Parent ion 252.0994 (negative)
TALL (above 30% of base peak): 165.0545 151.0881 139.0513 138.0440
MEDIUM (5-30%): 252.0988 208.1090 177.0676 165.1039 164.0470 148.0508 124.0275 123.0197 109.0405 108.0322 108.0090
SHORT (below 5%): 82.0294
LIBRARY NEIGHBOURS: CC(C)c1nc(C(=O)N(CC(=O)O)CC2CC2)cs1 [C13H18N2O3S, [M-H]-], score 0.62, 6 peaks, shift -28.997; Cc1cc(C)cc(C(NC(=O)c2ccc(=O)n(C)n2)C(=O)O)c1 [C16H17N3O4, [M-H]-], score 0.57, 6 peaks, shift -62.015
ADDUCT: [M-H]-
FORMULA: C11H15N3O4
FRAGMENTS: 208.1090 C10H14N3O2-; 177.0676 C9H9N2O2-; 148.0508 C7H6N3O-; 139.0513 C6H7N2O2-; 138.0440 C6H6N2O2-; 124.0275 C5H4N2O2-; 109.0405 C5H5N2O-; 108.0090 C5H2NO2-
SMILES: CC(C)C(NC(=O)c1ccc(=O)n(C)n1)C(=O)O
INSTRUMENT: Bruker timsTOF Pro 2
COLLISION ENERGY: 20/40/60 eV combined
CCS: 162.4
